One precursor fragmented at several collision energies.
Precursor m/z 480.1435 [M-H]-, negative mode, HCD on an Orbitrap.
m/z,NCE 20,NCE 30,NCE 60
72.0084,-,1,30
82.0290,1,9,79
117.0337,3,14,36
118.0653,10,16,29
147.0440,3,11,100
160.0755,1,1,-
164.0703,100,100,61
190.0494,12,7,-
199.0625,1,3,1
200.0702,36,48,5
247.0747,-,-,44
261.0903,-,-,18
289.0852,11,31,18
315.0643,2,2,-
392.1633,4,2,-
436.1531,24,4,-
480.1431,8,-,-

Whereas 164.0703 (C9H10NO2-) is the most intense fragment under gentle conditions, 147.0440 (C9H7O2-) prevails under harsh ones.
- Empirical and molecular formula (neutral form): C29H23NO6
- Report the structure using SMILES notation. Cc1c(CC(=O)NC(Cc2ccccc2)C(=O)O)c(=O)oc2cc3occ(-c4ccccc4)c3cc12
- What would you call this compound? EiM07-29223
